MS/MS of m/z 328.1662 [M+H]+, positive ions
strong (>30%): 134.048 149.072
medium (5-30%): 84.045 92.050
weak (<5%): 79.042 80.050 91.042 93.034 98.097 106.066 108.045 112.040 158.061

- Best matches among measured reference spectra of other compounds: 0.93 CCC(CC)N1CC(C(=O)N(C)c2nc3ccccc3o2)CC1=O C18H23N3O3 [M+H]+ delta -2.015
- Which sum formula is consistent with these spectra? C18H21N3O3
- What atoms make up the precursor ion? C18H22N3O3+
- Structural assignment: CN(C(=O)C1CC(=O)N(C2CCCC2)C1)c1nc2ccccc2o1
- MS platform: Bruker timsTOF Pro 2
- CE: 60 eV
- Collision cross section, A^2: 183.0
